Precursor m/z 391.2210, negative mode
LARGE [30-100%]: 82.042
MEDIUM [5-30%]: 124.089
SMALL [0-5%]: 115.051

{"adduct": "[M-H]-", "neutral_mass": "392.2284", "formula": "C17H28N8O3", "fragments": "124.089 C6H10N3-, 115.051 C4H7N2O2-, 82.042 C3H4N3-", "smiles": "CC(C)n1nccc1NC(=O)NCC(O)CNC(=O)Nc1ccnn1C(C)C", "instrument": "Bruker timsTOF Pro 2", "collision_energy": "60 eV", "ccs": "192.9"}
